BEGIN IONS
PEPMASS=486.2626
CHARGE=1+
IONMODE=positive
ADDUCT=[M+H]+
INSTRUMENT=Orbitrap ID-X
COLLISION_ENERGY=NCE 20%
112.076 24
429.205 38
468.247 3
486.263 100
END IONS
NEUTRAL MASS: 485.2539
FORMULA: C27H31N7O2
SMILES: C=CC(=O)Nc1cc(Nc2nccc(-c3cn(C)c4ccccc34)n2)c(OC)cc1N(C)CCNC
